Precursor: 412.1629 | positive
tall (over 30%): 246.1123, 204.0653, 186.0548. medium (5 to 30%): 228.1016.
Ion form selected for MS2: [M+Na]+
Formula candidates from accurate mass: C15H24F5N3O3 (-0.3 ppm), C23H23N3O3 (-0.7 ppm), C21H28NO4P (-4.9 ppm); 46 CHNOPSFCl formulas within 5 ppm
Formula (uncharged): C23H23N3O3
Give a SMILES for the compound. CCCn1cc(-c2nc(-c3ccccc3OCC)no2)c(=O)c2cc(C)ccc21
Instrument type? Orbitrap ID-X
CE: NCE 60
